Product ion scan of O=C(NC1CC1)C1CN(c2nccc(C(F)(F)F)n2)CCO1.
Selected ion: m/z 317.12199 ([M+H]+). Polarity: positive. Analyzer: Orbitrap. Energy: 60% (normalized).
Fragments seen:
176.04295/100 | 204.07440/43 | 214.05877/23 | 232.06936/21 | 58.06509/17 | 212.06310/7 | 188.04309/6 | 69.03339/5
